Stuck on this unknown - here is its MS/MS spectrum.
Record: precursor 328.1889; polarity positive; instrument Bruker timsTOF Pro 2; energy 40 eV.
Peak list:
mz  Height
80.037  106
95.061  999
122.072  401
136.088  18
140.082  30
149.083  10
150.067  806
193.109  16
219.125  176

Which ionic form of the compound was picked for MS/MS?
[M+H]+
Which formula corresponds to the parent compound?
C16H21N7O
Which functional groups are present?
amide; aniline nitrogen; piperazine; pyrimidine
Suggested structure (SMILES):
Cc1nccc(N2CCN(C(=O)c3cnc(N(C)C)cn3)CC2)n1
